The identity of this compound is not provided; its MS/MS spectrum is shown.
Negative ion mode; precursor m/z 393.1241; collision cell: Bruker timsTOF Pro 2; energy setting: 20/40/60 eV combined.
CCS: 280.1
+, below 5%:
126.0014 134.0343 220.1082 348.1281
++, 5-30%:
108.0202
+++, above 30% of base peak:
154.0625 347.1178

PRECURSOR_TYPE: [M+HCOO]-. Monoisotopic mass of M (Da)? 348.1256. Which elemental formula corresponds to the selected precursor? C17H21N4O5S-. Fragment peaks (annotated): 347.1178 C16H19N4O3S-, 154.0625 C6H8N3O2-, 108.0202 C4H2N3O-. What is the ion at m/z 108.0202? C4H2N3O-. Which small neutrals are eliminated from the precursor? CH2O2 (formic acid from the adduct) to 347.1178. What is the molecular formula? C16H20N4O3S. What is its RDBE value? 9. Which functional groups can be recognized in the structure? ester, amide, piperidine, thiophene, pyrazole. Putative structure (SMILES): CCOC(=O)c1c[nH]n(C2CCN(C(=O)c3ccsc3)CC2)c1=N. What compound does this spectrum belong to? ethyl 3-imino-2-[1-(thiophene-3-carbonyl)piperidin-4-yl]-2,3-dihydro-1H-pyrazole-4-carboxylate.
